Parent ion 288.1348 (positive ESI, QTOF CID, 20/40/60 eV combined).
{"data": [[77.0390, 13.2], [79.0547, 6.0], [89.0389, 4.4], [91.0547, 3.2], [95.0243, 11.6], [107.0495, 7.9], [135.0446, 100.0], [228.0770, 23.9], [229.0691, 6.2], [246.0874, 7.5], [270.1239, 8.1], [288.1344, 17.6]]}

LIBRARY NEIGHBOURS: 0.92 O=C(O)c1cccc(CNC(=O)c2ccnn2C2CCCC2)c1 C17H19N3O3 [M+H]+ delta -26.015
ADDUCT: [M+H]+
CANDIDATE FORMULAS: C15H17N3O3 (+1.9 ppm), C15H17F4N (-7.6 ppm), C9H22ClN3O5 (+9.5 ppm); 28 CHNOPSFCl formulas within 10 ppm
FORMULA: C15H17N3O3
RDBE: 9
SMILES: CCCn1nccc1C(=O)NCc1cccc(C(=O)O)c1
